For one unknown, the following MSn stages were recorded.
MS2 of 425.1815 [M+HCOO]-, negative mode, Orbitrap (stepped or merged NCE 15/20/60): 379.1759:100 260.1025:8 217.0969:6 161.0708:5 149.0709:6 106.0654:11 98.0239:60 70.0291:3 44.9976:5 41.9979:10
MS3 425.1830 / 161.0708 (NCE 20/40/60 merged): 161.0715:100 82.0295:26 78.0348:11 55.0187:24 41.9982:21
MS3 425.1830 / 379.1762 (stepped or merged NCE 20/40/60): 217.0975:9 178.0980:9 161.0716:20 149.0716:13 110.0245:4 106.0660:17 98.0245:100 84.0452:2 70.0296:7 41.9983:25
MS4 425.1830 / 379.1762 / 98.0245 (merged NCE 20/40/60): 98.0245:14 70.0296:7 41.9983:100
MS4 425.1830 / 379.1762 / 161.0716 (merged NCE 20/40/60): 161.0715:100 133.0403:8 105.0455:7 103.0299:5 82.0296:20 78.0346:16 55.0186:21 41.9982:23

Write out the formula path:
C22H25N4O5-, minus C13H16N2O4 gives C9H9N2O-
C22H25N4O5-, minus CH2O2 gives C21H23N4O3-, minus C17H19N3O gives C4H4NO2-
C22H25N4O5-, minus CH2O2 gives C21H23N4O3-, minus C12H14N2O2 gives C9H9N2O-
Formula	C21H24N4O3
Smiles	O=C(CCNC(=O)C1CC(=O)N(Cc2ccccc2)C1)NCc1cccnc1
